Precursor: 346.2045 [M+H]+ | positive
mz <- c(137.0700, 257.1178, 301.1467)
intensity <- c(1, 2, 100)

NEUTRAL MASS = 345.1965
FORMULA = C18H24FN5O
PRECURSOR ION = C18H25FN5O+
FRAGMENTS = 301.1467 C16H18FN4O+
RDBE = 9
GROUPS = tertiary amine; benzene ring; morpholine; pyrimidine; aryl fluoride
SMILES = C1COCCN1c1cc(NCC(c2ccc(F)cc2)N(C)C)ncn1
NAME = N-[2-(dimethylamino)-2-(4-fluorophenyl)ethyl]-6-(morpholin-4-yl)pyrimidin-4-amine
INSTRUMENT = Bruker timsTOF Pro 2
COLLISION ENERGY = 40 eV
CCS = 185.4
